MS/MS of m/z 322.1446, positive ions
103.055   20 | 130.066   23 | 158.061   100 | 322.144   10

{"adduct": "[M+H]+", "neutral_mass": "321.1365", "candidate_formulas": "C11H21FN5O3P (+2.2 ppm), C20H19NO3 (+2.6 ppm), C13H16FN7O2 (+7.4 ppm); 38 CHNOPSFCl formulas within 10 ppm", "formula": "C20H19NO3", "precursor_ion": "C20H20NO3+", "smiles": "c1ccc(-c2nc(COc3ccc(C4CCOC4)cc3)co2)cc1", "instrument": "Bruker timsTOF Pro 2", "collision_energy": "20 eV", "ccs": "176.8"}
